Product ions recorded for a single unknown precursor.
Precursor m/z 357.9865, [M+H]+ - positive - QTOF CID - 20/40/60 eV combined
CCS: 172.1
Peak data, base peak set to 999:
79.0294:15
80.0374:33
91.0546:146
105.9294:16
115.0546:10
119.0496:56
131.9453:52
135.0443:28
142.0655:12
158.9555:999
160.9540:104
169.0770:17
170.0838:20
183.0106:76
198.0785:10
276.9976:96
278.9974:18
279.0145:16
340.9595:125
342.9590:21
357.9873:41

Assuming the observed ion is [M+H]+, M is 357.9865 - 1.0073 = 356.9792 Da.
Elemental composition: C12H12BrN3O3S, +2.7 ppm, RDBE 8.
Annotated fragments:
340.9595 C12H10BrN2O3S+, loss of ammonia (H3N)
183.0106 C8H7O3S+, loss of C4H6BrN3
158.9555 C4H4BrN2+, loss of C8H9NO3S
119.0496 C8H7O+, loss of C4H6BrN3O2S
91.0546 C7H7+, loss of C5H6BrN3O3S; benzyl/tropylium
80.0374 C4H4N2+, loss of C8H9BrNO3S
Which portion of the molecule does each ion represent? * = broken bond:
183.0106 *S(=O)(=O)c1cccc2c1OCC2
158.9555 *Cc1[nH]ncc1Br
119.0496 *c1cccc2c1OCC2
80.0374 *Cc1[nH]ncc1*
Conclusion: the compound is O=S(=O)(NCc1[nH]ncc1Br)c1cccc2c1OCC2, formula C12H12BrN3O3S.
